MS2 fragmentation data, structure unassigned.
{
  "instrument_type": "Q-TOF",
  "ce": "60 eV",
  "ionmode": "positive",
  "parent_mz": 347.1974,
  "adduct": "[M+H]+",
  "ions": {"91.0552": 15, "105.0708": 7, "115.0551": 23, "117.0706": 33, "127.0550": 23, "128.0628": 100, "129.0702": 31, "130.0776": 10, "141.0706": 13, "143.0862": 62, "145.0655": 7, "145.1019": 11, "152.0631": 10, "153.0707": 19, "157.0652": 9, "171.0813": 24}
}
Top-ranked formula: C19H26N2O4. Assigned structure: c1cccc(C(=O)O)c1C1CCN(C(=O)NCC2(CC)COC2)CC1.
